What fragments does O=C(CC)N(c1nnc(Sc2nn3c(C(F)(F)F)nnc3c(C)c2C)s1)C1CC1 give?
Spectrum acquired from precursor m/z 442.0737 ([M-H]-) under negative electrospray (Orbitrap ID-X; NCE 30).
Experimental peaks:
<5% at m/z 218.0012 [C7H3F3N3S-].
5-30% at m/z 213.0395 [C8H4F3N4-]; 145.0517 [C7H5N4-]; 120.9786; 228.0274 [C8H10N3OS2-]; 247.0283 [C8H6F3N4S-]; 57.9751; 172.0009 [C5H6N3S2-]; 272.0229; 442.0764; 293.0967; 245.0111 [C8H4F3N4S-].
>30% at m/z 214.0473; 386.0495.
